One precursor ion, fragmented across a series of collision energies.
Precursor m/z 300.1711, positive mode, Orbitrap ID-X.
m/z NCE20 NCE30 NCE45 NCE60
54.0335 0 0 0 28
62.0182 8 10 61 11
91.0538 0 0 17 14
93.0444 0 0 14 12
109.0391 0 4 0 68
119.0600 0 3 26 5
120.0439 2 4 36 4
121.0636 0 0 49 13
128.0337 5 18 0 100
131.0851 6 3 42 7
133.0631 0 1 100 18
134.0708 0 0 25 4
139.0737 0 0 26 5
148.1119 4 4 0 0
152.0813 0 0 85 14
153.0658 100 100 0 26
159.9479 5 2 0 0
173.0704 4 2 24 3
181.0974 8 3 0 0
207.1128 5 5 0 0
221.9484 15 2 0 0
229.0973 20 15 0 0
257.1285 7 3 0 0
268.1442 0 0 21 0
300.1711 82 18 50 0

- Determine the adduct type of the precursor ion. [M+H]+
- Which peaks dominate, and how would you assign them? 268.1442 C16H18N3O+; 229.0973 C13H13N2O2+; 173.0704 C10H9N2O+; 153.0658 C7H9N2O2+; 152.0813 C7H10N3O+; 139.0737 C6H9N3O+; 134.0708 C7H8N3+; 133.0631 C7H7N3+
- Neutral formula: C17H21N3O2
- Assigned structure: CCC1CN(c2ccccc2)CCN1C(=O)c1coc(C)n1
